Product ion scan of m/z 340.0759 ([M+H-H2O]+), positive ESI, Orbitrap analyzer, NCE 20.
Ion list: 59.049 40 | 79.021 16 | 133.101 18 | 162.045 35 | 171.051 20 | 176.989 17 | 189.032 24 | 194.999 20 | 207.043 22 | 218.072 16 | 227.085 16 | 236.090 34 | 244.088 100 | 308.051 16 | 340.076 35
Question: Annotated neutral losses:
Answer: CH4O (methanol) to 308.051
Question: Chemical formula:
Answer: C14H16FN3O5S
Question: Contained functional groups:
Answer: carboxylic acid, methoxy, aniline nitrogen, sulfonamide, benzene ring, pyrazole, aryl fluoride
Question: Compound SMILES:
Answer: COCCn1cc(S(=O)(=O)Nc2c(F)ccc(C)c2C(=O)O)cn1
